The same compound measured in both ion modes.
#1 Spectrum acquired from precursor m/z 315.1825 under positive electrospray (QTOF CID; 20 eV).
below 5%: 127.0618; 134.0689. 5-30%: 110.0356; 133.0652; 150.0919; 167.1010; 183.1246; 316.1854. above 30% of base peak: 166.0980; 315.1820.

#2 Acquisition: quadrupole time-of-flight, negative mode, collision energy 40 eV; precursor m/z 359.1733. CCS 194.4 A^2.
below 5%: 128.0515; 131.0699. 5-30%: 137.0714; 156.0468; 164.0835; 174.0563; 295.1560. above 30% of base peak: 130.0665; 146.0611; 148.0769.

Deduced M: 314.1752 from 315.1825 as [M+H]+, 314.1751 from 359.1733 as [M+HCOO]-.
formula: C17H22N4O2
fragments: from the [M+H]+ precursor, 183.1246 C8H15N4O+; 166.0980 C8H12N3O+; 150.0919 C9H12NO+; 133.0652 C9H9O+; 110.0356 C4H4N3O+
smiles: CC(C)Cn1cc(NC(=O)NC2c3ccccc3CC2O)cn1
